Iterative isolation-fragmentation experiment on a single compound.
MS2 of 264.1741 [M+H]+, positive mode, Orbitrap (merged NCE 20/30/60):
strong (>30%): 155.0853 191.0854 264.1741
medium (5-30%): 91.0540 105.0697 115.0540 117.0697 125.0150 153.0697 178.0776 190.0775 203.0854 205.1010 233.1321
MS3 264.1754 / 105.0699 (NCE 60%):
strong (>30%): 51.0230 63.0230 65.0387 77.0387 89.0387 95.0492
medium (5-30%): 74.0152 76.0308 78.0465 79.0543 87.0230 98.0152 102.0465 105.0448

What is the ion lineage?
C19H22N+, minus C11H13N gives C8H9+
1. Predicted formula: C19H21N
2. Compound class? Benzenoids > Dibenzocycloheptenes
3. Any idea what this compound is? protriptyline
4. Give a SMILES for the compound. CNCCCC1c2ccccc2C=Cc2ccccc21
